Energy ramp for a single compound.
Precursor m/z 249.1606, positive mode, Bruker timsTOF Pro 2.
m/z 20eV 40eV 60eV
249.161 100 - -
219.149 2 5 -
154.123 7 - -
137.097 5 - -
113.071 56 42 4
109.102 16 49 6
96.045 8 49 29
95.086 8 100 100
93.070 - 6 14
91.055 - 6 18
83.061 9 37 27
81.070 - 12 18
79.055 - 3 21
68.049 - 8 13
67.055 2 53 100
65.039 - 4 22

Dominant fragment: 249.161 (C14H21N2O2+) at low energy, 95.086 (C7H11+) at high energy.
{"adduct": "[M+H]+", "fragments": "113.071 C5H9N2O+, 109.102 C8H13+, 95.086 C7H11+, 93.070 C7H9+, 83.061 C4H7N2+, 81.070 C6H9+, 79.055 C6H7+, 67.055 C5H7+", "formula": "C14H20N2O2", "smiles": "C1CC2CC1C(Cc1nc(C3CCOC3)no1)C2", "name": "5-({bicyclo[2.2.1]heptan-2-yl}methyl)-3-(oxolan-3-yl)-1,2,4-oxadiazole"}
